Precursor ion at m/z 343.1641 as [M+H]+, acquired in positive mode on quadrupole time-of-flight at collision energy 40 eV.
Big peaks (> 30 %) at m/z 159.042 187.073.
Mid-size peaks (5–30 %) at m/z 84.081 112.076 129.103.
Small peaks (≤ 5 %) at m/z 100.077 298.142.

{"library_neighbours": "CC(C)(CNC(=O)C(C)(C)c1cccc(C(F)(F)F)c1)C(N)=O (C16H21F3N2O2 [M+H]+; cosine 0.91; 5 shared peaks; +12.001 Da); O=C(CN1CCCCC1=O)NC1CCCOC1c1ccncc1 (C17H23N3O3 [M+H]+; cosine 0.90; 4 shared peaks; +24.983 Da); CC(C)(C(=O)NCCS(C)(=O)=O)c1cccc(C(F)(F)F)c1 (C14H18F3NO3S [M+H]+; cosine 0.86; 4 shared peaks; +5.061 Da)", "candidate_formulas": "C14H22F4N2O3 (+0.5 ppm), C10H21F3N8S (+1.8 ppm), C17H21F3N2O2 (+3.8 ppm), C22H21F3 (-7.9 ppm); 54 CHNOPSFCl formulas within 10 ppm", "formula": "C17H21F3N2O2", "fragments": "187.073 C10H10F3+; 112.076 C6H10NO+; 84.081 C5H10N+", "diagnostic_ions": "84.081 = tetrahydropyridinium (piperidine type)", "smiles": "CC(C)(C(=O)N1CCCC(C(N)=O)C1)c1cccc(C(F)(F)F)c1"}
